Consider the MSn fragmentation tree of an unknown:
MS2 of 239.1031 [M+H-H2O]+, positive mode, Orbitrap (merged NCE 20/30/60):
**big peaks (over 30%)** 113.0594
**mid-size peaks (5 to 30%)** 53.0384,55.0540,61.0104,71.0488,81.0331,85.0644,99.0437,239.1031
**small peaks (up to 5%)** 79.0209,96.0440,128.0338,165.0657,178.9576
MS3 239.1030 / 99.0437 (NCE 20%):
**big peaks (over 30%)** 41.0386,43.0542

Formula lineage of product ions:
C11H15N2O4+, minus C6H8N2O2 gives C5H7O2+
{"formula": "C11H16N2O5", "smiles": "COCC(C)(CC(=O)O)NC(=O)c1cc(C)on1"}
